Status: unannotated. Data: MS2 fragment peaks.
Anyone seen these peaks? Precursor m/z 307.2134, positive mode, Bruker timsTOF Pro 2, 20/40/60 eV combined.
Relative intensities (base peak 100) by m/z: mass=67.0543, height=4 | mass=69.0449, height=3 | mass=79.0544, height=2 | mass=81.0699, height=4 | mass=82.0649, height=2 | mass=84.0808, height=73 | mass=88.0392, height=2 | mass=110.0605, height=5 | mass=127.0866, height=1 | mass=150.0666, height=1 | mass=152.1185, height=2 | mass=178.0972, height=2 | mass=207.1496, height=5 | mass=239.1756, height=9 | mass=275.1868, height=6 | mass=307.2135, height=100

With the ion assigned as [M+H]+, the free molecule has mass 307.2134 - 1.0073 = 306.2061.
Neutral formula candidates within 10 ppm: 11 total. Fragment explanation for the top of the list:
C16H26N4O2 +1.8 ppm, 100%
C11H27ClN8 +4.6 ppm, 83%
C9H23FN10O +6.8 ppm, 96%
C16H26N4O2 is favoured by the fragmentation data (+1.8 ppm; RDBE 6).
Explaining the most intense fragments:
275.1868 C15H23N4O+, loss of methanol (CH4O)
239.1756 C13H23N2O2+, loss of C3H4N2
207.1496 C12H19N2O+, loss of C4H8N2O
110.0605 C6H8NO+, loss of C10H19N3O
84.0808 C5H10N+, loss of C11H17N3O2; tetrahydropyridinium (piperidine type)
Cleaved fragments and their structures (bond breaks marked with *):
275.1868 *C1CCCCC1NC(=O)N1CCC(n2ccnc2)CC1
239.1756 *C1CCN(C(=O)NC2CCCCC2OC)CC1
207.1496 *C1CCN(C(=O)NC2CCCCC2*)CC1
110.0605 *C(=O)N1CCC(*)CC1
The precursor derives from 4-(1H-imidazol-1-yl)-N-(2-methoxycyclohexyl)piperidine-1-carboxamide (C16H26N4O2), SMILES COC1CCCCC1NC(=O)N1CCC(n2ccnc2)CC1.
